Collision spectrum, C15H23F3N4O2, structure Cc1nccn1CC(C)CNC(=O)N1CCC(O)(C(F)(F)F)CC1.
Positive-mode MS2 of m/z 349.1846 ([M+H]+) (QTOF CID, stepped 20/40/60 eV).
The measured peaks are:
m/z 83.0611,3;105.0517,4;115.0360,10;125.0215,3;132.0625,6;135.0421,7;152.0687,8;153.0551,4;180.1136,7;196.0592,100;267.1323,97;349.1856,65.
Ion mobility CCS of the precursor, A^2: 181.3
